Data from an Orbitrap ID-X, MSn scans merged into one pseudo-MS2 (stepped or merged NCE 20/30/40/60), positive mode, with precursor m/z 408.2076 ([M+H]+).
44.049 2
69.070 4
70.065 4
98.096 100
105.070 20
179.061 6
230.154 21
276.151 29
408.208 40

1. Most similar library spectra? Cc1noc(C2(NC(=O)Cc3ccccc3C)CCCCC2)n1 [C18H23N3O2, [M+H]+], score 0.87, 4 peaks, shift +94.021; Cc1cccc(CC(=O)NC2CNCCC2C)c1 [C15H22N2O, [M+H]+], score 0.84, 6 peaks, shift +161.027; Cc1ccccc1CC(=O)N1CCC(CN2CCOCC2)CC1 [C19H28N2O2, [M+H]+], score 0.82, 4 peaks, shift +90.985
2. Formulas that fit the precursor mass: C24H26FN3O2 (-1.4 ppm), C18H34ClN3O3S (-1.5 ppm), C19H29N5O3S (+3.0 ppm); 41 CHNOPSFCl formulas within 5 ppm
3. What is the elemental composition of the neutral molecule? C24H26FN3O2
4. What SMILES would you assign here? Cc1cccc(CC(=O)N2CCC(Cn3c(C)nc4cc(F)ccc4c3=O)CC2)c1
